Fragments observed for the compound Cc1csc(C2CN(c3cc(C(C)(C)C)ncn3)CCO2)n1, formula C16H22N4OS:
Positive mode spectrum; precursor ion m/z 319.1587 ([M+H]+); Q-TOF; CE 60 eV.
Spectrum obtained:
high at m/z 134.072 [C7H8N3+] / 148.087 [C8H10N3+] / 162.103 [C9H12N3+] / 164.118 [C9H14N3+] / 190.098 [C10H12N3O+] / 204.114 [C11H14N3O+] / 303.128 [C15H19N4OS+].
mid at m/z 121.077 [C7H9N2+] / 176.119 [C10H14N3+] / 220.145 [C12H18N3O+] / 232.091 / 289.112 [C14H17N4OS+].
CCS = 175.1
